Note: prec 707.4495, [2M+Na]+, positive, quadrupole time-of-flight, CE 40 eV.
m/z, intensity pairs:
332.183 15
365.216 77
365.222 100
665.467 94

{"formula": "C21H30N2O2", "precursor_ion": "C42H60N4NaO4+"}
